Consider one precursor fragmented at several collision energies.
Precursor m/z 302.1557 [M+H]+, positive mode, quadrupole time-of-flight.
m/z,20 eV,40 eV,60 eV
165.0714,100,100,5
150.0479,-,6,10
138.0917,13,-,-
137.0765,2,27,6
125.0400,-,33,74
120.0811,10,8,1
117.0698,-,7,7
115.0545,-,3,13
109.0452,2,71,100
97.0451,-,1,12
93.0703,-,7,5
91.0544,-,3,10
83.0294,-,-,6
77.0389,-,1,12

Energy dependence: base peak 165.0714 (C10H10FO+) at low CE -> 109.0452 (C7H6F+) at high CE.
{"fragments": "165.0714 C10H10FO+, 138.0917 C8H12NO+, 137.0765 C9H10F+, 125.0400 C7H6FO+, 115.0545 C9H7+, 109.0452 C7H6F+, 97.0451 C6H6F+, 91.0544 C7H7+", "formula": "C18H20FNO2", "smiles": "OCc1ccccc1CNC1CCCOc2cc(F)ccc21"}
